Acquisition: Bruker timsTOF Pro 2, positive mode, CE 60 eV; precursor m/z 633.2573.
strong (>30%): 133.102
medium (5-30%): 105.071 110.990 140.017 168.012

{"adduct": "[2M+H]+", "neutral_mass": "316.1245", "formula": "C17H20N2O2S", "fragments": "168.012 C7H6NO2S+, 140.017 C6H6NOS+, 133.102 C10H13+, 110.990 C5H3OS+, 105.071 C8H9+", "smiles": "CCc1ccc(C(C)NC(=O)CNC(=O)c2cccs2)cc1"}
